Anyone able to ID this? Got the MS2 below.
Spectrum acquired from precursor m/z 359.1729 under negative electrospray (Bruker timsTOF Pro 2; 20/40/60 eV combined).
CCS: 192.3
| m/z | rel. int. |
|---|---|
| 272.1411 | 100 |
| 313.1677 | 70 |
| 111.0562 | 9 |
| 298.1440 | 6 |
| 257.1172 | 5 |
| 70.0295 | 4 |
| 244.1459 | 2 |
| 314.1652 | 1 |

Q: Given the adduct [M+HCOO]-, what is the neutral mass? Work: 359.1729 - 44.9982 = 314.1747 Da.
Mass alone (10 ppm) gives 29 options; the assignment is C17H22N4O2, error +1.3 ppm, RDBE 9.
The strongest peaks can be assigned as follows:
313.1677 C17H21N4O2-, loss of formic acid from the adduct (CH2O2)
272.1411 C15H18N3O2-, loss of C3H5NO2
111.0562 C5H7N2O-, loss of C13H16N2O3
70.0295 C3H4NO-, loss of C15H19N3O3
Candidate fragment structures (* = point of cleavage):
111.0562 *Nc1c(C)noc1C
Final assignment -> 3-(3,5-dimethyl-1,2-oxazol-4-yl)-1-[(1-phenylpyrrolidin-3-yl)methyl]urea, C17H22N4O2, N(C(=O)NCC1CCN(c2ccccc2)C1)c1c(C)noc1C
Configuration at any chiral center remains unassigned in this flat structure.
